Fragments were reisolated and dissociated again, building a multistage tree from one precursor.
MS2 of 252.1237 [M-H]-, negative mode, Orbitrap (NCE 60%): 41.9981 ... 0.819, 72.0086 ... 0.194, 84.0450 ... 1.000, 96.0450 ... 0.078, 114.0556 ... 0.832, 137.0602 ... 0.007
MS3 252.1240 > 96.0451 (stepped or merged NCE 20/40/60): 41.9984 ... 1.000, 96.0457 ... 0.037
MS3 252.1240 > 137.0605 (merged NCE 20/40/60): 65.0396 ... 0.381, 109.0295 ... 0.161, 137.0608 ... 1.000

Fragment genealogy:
C13H18NO4- -(C8H12O3)-> C5H6NO-
C13H18NO4- -(C5H9NO2)-> C8H9O2-
What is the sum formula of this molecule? C13H19NO4. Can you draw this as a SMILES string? O=C(NC1C2CCC(C2)C1C(=O)O)C1CCCO1.
